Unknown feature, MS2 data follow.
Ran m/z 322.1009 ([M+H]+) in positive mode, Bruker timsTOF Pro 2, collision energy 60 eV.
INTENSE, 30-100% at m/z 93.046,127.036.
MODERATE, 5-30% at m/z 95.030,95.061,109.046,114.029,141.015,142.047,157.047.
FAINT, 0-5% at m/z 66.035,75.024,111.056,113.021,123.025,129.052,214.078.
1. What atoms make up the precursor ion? C15H14F2N3O3+
2. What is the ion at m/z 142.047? C7H6F2N+
3. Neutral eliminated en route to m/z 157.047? C7H7N3O2
4. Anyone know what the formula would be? C15H13F2N3O3
5. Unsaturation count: 10
6. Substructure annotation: ester, amide, methoxy, benzene ring, aryl fluoride
7. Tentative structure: COC(=O)C(NC(=O)c1cnc(C)cn1)c1cc(F)ccc1F
